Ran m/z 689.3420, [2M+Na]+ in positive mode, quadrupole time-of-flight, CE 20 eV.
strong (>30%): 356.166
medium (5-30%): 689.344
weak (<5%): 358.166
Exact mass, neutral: 333.1763
Anyone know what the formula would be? C19H27NO2S
Main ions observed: 356.166 C19H27NNaO2S+
Rings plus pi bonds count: 7
